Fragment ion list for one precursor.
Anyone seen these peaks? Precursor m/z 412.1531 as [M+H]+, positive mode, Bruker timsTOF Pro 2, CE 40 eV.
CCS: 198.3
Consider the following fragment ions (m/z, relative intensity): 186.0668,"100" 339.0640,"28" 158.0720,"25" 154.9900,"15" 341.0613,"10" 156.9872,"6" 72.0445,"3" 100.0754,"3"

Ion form [M+H]+; neutral M computed as 412.1531 - 1.0073 = 411.1458.
Within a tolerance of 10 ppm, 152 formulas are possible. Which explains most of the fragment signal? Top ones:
C16H27FNO8P 0.0 ppm, 95%
C21H22ClN5O2 -0.9 ppm, 92%
C15H23F2N3O8 +1.2 ppm, 95%
C17H20F3N7S +1.3 ppm, 95%
C18H25N3O6S -1.4 ppm, 95%
Fragment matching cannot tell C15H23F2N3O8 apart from C21H22ClN5O2; the correct formula is C21H22ClN5O2 (-0.9 ppm, RDBE 13).
Reading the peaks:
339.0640 C17H12ClN4O2+, loss of diethylamine (C4H11N)
186.0668 C10H8N3O+, loss of C11H15ClN2O
158.0720 C9H8N3+, loss of C12H15ClN2O2
72.0445 C3H6NO+, loss of C18H17ClN4O
Explained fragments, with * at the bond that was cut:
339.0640 *C(=O)c1ccc(NC(=O)c2cncc(-c3cnn(C)c3)c2)cc1Cl
186.0668 *C(=O)c1cncc(-c2cnn(C)c2)c1
158.0720 *c1cncc(-c2cnn(C)c2)c1
Compound: CCN(CC)C(=O)c1ccc(NC(=O)c2cncc(-c3cnn(C)c3)c2)cc1Cl; Formula: C21H22ClN5O2
